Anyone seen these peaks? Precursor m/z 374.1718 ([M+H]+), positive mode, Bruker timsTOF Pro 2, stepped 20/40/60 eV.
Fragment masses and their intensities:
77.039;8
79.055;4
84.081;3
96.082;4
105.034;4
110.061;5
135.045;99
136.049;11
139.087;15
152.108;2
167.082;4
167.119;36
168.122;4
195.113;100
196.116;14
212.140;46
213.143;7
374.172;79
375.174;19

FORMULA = C19H23N3O5
SMILES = O=C(Cc1ccc2c(c1)OCO2)NCCCN1C(=O)NC2(CCCC2)C1=O
NAME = 2-(1,3-dioxaindan-5-yl)-N-(3-{2,4-dioxo-1,3-diazaspiro[4.4]nonan-3-yl}propyl)acetamide
